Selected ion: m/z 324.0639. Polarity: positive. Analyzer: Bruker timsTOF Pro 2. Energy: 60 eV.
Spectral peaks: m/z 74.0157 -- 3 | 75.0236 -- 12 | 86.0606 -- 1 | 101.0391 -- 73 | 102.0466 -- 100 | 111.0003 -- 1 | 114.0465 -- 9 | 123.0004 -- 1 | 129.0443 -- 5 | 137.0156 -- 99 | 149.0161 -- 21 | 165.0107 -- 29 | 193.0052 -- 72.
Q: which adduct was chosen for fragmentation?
[M+H]+
Loss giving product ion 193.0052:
C5H9NO3
Deduce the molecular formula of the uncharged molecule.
C15H14ClNO5
Structural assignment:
Cc1c(C(=O)N2CCOCC2C(=O)O)oc2ccc(Cl)cc12
